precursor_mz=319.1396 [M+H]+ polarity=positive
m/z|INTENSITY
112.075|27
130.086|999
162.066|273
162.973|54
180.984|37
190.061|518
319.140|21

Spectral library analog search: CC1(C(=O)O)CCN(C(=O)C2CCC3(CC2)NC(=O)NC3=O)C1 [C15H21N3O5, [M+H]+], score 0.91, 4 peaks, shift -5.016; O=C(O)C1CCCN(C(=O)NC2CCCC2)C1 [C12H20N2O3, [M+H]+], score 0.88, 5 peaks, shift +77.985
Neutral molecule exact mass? 318.1328
Possible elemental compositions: C15H26O3S2 (0.0 ppm), C15H18N4O4 (-1.5 ppm), C17H25Cl2F (+1.9 ppm), C14H21F2N2O2P (+4.6 ppm), C9H24Cl2N6O2 (-4.6 ppm); 22 CHNOPSFCl formulas within 5 ppm
What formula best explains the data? C15H18N4O4
Q: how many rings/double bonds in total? 9
Deduced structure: O=c1c(CC(=O)N2CCCC(C(=O)O)C2)c(C)nc2cc[nH]n12
Instrument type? Orbitrap ID-X
Energy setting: 20% (normalized)
